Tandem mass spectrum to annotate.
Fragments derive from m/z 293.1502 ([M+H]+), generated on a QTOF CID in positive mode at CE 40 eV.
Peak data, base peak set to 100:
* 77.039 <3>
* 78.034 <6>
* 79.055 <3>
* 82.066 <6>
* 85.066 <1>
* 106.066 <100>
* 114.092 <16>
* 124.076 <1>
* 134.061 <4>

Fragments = 114.092 C6H12NO+; 106.066 C7H8N+; 78.034 C5H4N+
Formula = C15H20N2O4
Rdbe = 7
Smiles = CCc1cccnc1C(=O)N1CCCC1(COC)C(=O)O
